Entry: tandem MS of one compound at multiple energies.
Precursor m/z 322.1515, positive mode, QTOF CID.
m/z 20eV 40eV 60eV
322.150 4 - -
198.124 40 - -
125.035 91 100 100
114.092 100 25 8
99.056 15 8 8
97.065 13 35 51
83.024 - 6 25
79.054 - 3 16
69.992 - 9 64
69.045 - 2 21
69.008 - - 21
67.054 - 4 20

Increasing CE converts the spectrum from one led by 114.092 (C6H12NO+) to one led by 125.035 (C5H5N2O2+).
Name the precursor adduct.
[M+H]+
Which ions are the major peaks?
198.124 C9H16N3O2+, 125.035 C5H5N2O2+, 114.092 C6H12NO+, 99.056 C4H7N2O+, 97.065 C6H9O+, 83.024 C3H3N2O+, 79.054 C6H7+, 69.045 C3H5N2+
Anyone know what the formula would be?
C14H19N5O4
Structure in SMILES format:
c1c(NC(=O)NC(c2nc(C)no2)C2CCOCC2)noc1C
